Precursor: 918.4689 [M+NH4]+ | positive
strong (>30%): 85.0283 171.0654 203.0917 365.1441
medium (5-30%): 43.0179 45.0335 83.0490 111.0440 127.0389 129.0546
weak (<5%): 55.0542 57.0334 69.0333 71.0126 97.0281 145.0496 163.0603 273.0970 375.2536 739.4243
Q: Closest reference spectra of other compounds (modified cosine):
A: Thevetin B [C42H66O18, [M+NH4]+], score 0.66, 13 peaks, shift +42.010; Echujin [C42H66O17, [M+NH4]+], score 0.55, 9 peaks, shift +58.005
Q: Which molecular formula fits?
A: C44H68O19
Q: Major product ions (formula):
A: 203.0917 C9H15O5+; 171.0654 C8H11O4+; 85.0283 C4H5O2+
Q: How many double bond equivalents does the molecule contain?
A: 11
Q: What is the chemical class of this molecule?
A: Steroid lactones
Q: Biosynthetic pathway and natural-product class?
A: Terpenoids > Steroids > Cardenolides
Q: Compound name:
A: challenge-055
Q: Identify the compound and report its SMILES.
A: COC1CC(OC2CCC3(C)C(CCC4C3CCC3(C)C(C5=CC(=O)OC5)C(OC(C)=O)CC43O)C2)OC(C)C1OC1OC(COC2OC(CO)C(O)C(O)C2O)C(O)C(O)C1O
Q: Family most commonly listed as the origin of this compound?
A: Apocynaceae
Q: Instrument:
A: Orbitrap ID-X, MSn scans merged into one pseudo-MS2
Q: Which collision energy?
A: NCE 15/20/40/60 merged
